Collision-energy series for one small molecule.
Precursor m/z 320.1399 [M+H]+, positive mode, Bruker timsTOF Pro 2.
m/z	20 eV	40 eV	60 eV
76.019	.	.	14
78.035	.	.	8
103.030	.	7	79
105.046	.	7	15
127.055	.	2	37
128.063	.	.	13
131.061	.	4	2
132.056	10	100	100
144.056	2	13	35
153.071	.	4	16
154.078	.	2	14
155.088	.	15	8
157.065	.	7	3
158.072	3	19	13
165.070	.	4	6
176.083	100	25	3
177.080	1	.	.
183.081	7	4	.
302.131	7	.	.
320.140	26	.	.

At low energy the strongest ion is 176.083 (C9H10N3O+), but at high energy 132.056 (C7H6N3+) outgrows it.
Q: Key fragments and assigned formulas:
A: 176.083 C9H10N3O+; 158.072 C9H8N3+; 155.088 C12H11+; 154.078 C12H10+; 153.071 C12H9+; 144.056 C8H6N3+; 132.056 C7H6N3+; 128.063 C10H8+
Q: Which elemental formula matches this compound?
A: C19H17N3O2
Q: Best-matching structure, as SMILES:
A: N#Cc1ccc(NCC(O)COc2cccc3ccccc23)nc1
